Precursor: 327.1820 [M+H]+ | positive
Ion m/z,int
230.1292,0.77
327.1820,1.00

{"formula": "C18H22N4O2", "rdbe": "10", "smiles": "O=C(NCc1ccco1)C1CCCN(c2cc3c(nn2)CCC3)C1", "instrument": "Orbitrap ID-X", "collision_energy": "20% (normalized)"}
